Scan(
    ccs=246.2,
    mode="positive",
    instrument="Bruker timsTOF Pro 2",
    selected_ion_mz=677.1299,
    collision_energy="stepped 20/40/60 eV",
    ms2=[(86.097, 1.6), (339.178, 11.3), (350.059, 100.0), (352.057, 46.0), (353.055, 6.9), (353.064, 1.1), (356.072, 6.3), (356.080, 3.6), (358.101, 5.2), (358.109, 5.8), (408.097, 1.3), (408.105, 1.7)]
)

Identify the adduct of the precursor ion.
[2M+Na]+
Computed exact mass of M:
327.0696
What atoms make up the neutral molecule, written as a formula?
C15H18ClNO3S
Elucidated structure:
COC(=O)CCC(=O)N1CCSCC1c1ccc(Cl)cc1
